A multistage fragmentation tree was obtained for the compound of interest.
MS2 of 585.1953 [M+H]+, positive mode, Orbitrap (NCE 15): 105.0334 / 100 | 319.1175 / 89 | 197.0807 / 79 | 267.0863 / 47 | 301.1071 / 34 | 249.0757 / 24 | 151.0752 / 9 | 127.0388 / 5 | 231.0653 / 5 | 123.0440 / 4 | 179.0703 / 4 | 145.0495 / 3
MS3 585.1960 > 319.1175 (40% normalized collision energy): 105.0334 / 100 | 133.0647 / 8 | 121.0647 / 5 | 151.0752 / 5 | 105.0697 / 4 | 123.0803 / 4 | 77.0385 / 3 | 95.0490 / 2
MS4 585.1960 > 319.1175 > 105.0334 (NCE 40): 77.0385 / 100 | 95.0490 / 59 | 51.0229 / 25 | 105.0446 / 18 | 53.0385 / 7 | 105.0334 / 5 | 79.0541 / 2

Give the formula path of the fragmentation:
C30H33O12+ -(C13H14O6)-> C17H19O6+ -(C10H14O5)-> C7H5O+
FORMULA	C30H32O12
NP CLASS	Terpenoids / Monoterpenoids / Pinane monoterpenoids
SMILES	CC12CC(O)C3CC1(OC1OC(COC(=O)c4ccccc4)C(O)C(O)C1O)C3(COC(=O)c1ccccc1)C(=O)O2
NAME	Benzoylalbiflorin
